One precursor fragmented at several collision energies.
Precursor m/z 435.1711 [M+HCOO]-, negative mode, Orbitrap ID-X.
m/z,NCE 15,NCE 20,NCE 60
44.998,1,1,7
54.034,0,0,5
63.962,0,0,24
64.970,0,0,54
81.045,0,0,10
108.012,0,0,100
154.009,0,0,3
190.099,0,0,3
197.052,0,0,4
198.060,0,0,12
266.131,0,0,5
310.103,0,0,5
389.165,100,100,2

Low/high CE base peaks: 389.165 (C19H25N4O3S-) / 108.012 (C2H6NO2S-).
Fragments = 389.165 C19H25N4O3S-; 198.060 C9H12NO2S-; 108.012 C2H6NO2S-; 64.970 HO2S-; 63.962 O2S-
Formula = C19H26N4O3S
Smiles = C(C)NS(=O)(=O)c1ccc(C)c(C(=O)N2CCCCC2c2ccnn2C)c1
